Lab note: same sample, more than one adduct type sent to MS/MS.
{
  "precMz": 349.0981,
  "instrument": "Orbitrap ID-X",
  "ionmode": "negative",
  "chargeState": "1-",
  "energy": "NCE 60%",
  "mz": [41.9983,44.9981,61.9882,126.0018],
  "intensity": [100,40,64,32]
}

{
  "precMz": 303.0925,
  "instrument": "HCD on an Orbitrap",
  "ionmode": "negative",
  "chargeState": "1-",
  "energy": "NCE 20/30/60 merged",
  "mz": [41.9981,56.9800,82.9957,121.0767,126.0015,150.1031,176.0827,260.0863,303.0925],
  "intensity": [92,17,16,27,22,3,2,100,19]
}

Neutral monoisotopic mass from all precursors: 304.0999 from 349.0981 as [M+HCOO]-; 304.0998 from 303.0925 as [M-H]-.
{"formula": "C14H16N4O2S", "fragments": "from the [M-H]- precursor, 260.0863 C13H14N3OS-, 126.0015 C5H4NOS-, 121.0767 C7H9N2-, 82.9957 C4H3S-, 41.9981 CNO-", "smiles": "NC(=O)c1ccc(C(=O)N2CCC(c3ncc[nH]3)CC2)s1"}
